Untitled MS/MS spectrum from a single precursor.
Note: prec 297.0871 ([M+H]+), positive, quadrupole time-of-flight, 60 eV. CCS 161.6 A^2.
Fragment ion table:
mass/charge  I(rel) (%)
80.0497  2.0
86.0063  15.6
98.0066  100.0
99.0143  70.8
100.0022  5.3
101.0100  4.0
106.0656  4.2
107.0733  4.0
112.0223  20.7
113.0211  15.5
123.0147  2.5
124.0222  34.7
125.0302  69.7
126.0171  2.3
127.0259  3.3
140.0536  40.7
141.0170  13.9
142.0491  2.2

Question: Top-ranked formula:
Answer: C14H14F2N2OS
Question: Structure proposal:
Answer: CCC(C)(NC(=O)c1cc(F)ccc1F)c1nccs1
Question: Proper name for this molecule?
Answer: 2,5-difluoro-N-[2-(1,3-thiazol-2-yl)butan-2-yl]benzamide
